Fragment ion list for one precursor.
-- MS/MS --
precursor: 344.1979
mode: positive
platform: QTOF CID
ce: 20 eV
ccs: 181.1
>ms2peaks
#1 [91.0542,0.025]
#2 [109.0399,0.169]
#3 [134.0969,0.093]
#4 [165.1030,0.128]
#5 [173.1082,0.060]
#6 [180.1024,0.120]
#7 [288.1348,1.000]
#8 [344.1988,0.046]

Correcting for [M+H]+, the parent compound comes out at 344.1979 - 1.0073 = 343.1906 Da.
39 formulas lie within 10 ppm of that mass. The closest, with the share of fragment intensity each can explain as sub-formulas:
C12H25N9OS +1.0 ppm, 100%
C19H25N3O3 +3.0 ppm, 100%
C13H26N7O2P +6.0 ppm, 100%
Equal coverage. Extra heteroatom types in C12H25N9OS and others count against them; C19H25N3O3 stands (+3.0 ppm, RDBE 9).
Sub-formulas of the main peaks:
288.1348 C15H18N3O3+, loss of butene (C4H8)
180.1024 C10H14NO2+, loss of C9H12N2O
165.1030 C9H13N2O+, loss of C10H13NO2
134.0969 C9H12N+, loss of C10H14N2O3
109.0399 C5H5N2O+, loss of C14H21NO2
Record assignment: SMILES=c1cccc(CN(C(=O)c2cnn(C(C)(C)C)c2C)C(C)C(=O)O)c1; formula=C19H25N3O3
